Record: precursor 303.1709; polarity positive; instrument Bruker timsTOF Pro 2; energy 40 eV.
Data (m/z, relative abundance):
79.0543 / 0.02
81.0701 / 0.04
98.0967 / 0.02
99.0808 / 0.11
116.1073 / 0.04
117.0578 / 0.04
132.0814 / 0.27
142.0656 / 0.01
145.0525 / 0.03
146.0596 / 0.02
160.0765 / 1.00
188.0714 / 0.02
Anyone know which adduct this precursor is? [M+H]+. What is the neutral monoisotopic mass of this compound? 302.1630. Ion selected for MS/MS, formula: C17H23N2O3+. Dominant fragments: 160.0765 C10H10NO+, 132.0814 C9H10N+, 117.0578 C8H7N+, 116.1073 C6H14NO+, 99.0808 C6H11O+, 81.0701 C6H9+. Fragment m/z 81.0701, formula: C6H9+. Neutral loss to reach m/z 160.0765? C7H13NO2. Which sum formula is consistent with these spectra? C17H22N2O3. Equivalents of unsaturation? 8. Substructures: amide, lactam, benzene ring. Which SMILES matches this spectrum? CC(NC(=O)C1CC(=O)N(C)c2ccccc21)C1CCCO1.
